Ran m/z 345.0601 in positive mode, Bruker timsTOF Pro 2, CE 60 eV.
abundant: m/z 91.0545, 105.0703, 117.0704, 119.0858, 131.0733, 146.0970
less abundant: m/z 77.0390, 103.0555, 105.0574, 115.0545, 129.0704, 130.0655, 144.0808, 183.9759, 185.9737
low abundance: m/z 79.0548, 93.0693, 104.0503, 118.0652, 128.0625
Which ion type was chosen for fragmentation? [M+H]+. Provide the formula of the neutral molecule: C17H17BrN2O. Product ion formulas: 146.0970 C10H12N+; 144.0808 C10H10N+; 131.0733 C9H9N+; 119.0858 C9H11+; 117.0704 C9H9+; 115.0545 C9H7+; 105.0703 C8H9+; 91.0545 C7H7+. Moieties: amide, tertiary amine, benzene ring, aryl bromide. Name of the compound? N-(3-bromophenyl)-2-(1,2,3,4-tetrahydroisoquinolin-2-yl)acetamide. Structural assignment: O=C(CN1CCc2ccccc2C1)Nc1cccc(Br)c1.
